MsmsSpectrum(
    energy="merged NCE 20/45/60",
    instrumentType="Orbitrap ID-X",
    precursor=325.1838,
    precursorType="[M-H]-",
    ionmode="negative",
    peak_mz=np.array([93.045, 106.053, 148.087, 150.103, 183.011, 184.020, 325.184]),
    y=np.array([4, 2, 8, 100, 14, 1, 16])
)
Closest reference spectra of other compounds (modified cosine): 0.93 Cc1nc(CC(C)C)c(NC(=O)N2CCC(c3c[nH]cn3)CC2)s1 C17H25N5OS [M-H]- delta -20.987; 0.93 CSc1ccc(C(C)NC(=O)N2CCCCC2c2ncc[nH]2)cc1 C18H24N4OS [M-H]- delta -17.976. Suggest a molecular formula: C16H24F2N4O. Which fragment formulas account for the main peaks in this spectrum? 150.103 C8H12N3-, 148.087 C8H10N3-, 93.045 C5H5N2-. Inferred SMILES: O=C(NCC1CCCCC1(F)F)N1CCC(c2cnc[nH]2)CC1.
